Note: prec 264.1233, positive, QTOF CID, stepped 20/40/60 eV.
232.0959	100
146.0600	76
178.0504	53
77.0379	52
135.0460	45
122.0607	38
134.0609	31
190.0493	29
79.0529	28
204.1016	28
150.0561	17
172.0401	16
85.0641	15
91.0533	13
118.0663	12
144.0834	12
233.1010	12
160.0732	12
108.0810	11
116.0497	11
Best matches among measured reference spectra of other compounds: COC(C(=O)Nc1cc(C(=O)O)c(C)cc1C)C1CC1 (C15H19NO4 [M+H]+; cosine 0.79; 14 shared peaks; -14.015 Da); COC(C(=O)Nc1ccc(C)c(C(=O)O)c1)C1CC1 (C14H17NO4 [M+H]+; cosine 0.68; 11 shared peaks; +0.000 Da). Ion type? [M+H]+. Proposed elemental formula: C14H17NO4. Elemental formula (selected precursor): C14H18NO4+. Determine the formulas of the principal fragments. 232.0959 C13H14NO3+, 178.0504 C9H8NO3+, 146.0600 C9H8NO+, 135.0460 C8H7O2+, 77.0379 C6H5+. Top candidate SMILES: COC(C(=O)Nc1ccc(C(=O)O)c(C)c1)C1CC1.
